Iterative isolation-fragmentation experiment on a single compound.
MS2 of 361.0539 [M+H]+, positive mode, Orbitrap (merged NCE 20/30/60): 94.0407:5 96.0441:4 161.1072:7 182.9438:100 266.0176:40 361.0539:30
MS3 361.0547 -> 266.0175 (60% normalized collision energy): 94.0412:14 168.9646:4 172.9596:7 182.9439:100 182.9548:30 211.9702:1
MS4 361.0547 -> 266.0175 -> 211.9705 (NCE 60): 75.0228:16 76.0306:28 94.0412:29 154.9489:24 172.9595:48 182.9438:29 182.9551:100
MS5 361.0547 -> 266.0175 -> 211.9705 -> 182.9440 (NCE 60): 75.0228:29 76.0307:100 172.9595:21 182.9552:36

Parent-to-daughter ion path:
C17H18BrN2O2+ -(C5H5NO)-> C12H13BrNO+ -(C4H6)-> C8H7BrNO+ -(CH3N)-> C7H4BrO+
{"formula": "C17H17BrN2O2", "smiles": "O=C(c1ccccc1Br)N1CCC(COc2ccccn2)C1"}
